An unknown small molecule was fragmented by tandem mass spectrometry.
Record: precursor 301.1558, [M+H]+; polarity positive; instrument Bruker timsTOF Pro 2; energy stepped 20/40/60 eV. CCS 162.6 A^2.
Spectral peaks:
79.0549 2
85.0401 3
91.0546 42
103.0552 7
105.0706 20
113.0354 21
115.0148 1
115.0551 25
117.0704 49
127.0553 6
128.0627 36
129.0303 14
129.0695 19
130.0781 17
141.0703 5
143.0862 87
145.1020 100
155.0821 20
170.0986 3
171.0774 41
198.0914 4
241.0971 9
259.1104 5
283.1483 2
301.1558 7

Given [M+H]+, one obtains M = 301.1558 - 1.0073 = 300.1485 Da.
The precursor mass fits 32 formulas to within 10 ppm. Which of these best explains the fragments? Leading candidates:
C17H20N2O3 +3.8 ppm, 100%
C15H22F2N2S +4.5 ppm, 86%
C11H21N6O2P +7.2 ppm, 95%
C10H17FN8O2 +8.9 ppm, 95%
m/z 283.1483 unexplained by C11H21N6O2P; explained by C17H20N2O3 as C17H19N2O2+.
Chosen: C17H20N2O3. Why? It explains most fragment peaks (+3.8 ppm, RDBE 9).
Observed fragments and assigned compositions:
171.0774 C7H11N2O3+, loss of C10H10
155.0821 C7H11N2O2+, loss of C10H10O
145.1020 C11H13+, loss of C6H8N2O3
143.0862 C11H11+, loss of C6H10N2O3
128.0627 C10H8+, loss of C7H13N2O3
117.0704 C9H9+, loss of C8H12N2O3
115.0551 C9H7+, loss of C8H14N2O3
113.0354 C4H5N2O2+, loss of C13H16O
91.0546 C7H7+, loss of C10H14N2O3; benzyl/tropylium
Suggested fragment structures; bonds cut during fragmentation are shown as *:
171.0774 *CN1C(=O)C(=O)N(C(C)C)C1=O
145.1020 *CC1CCc2ccccc2C1
143.0862 *CC1CCc2ccccc2C1
117.0704 *CCc1ccccc1C*
So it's CC(C)N1C(=O)C(=O)N(CC2CCc3ccccc3C2)C1=O, which fits C17H20N2O3.
